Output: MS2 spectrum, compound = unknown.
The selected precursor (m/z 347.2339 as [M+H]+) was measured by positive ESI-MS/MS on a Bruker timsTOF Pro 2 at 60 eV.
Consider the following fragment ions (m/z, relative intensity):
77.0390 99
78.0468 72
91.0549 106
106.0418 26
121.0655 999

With [M+H]+ as the ion type, we get M = 347.2339 - 1.0073 = 346.2266.
Taking C20H30N2O3 from the 20 candidates at 10 ppm (+2.8 ppm error, RDBE 7).
Assign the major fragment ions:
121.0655 C8H9O+, loss of C12H22N2O2; methoxybenzyl
91.0549 C7H7+, loss of C13H24N2O3; benzyl/tropylium
78.0468 C6H6+, loss of C14H25N2O3
77.0390 C6H5+, loss of C14H26N2O3; phenyl
Confirmed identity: 1-{4-[(4-methoxyphenyl)methyl]-1,4-diazepan-1-yl}-2-(oxan-2-yl)ethan-1-one, C20H30N2O3, COc1ccc(CN2CCCN(C(=O)CC3CCCCO3)CC2)cc1
